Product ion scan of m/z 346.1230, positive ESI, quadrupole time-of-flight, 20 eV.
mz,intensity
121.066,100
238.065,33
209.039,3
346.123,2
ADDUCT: [M+H]+
CANDIDATE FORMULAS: C14H17F6NO2 (-1.8 ppm), C17H19N3O3S (+2.9 ppm), C16H21ClFNO4 (+4.1 ppm), C9H24ClN7OS2 (-4.4 ppm); 72 CHNOPSFCl formulas within 10 ppm
FORMULA: C17H19N3O3S
RDBE: 10
GROUPS: amide; lactam; methoxy; benzene ring; thiazole
SMILES: COc1ccc(CN2CC(C(=O)NCc3nccs3)CC2=O)cc1
